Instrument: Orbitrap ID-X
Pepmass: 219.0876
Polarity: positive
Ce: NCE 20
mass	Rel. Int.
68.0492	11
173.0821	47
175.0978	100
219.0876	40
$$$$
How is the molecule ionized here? [M+H]+. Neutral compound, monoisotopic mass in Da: 218.0804. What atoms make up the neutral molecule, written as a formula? C10H10N4O2. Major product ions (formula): 175.0978 C9H11N4+; 173.0821 C9H9N4+. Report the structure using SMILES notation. Cc1cnc(-c2ccn(C)n2)nc1C(=O)O.
